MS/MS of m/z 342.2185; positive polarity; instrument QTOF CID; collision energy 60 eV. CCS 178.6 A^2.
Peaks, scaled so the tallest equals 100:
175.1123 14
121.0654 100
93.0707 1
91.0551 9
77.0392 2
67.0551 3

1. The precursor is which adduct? [M+H]+
2. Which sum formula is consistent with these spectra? C20H27N3O2
3. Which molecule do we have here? 1-(3-methoxyphenyl)-N-[3-(2-methyl-1H-imidazol-1-yl)propyl]cyclopentane-1-carboxamide
4. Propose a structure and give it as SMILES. COc1cccc(C2(C(=O)NCCCn3ccnc3C)CCCC2)c1
